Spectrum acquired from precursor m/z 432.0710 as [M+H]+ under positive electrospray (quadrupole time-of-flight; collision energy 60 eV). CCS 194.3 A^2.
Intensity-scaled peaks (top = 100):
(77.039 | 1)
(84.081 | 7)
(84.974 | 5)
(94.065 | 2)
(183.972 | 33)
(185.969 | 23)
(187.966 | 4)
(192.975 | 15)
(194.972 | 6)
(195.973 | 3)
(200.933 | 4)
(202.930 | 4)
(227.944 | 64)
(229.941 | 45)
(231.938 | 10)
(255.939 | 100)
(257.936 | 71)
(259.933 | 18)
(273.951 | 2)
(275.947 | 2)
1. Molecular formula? C21H19Cl2N3OS
2. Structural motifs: amide, aniline nitrogen, benzene ring, piperidine, thiazole, aryl chloride
3. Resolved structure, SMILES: O=C(c1csc(-c2ccc(Cl)c(Cl)c2)n1)N1CCC(Nc2ccccc2)CC1
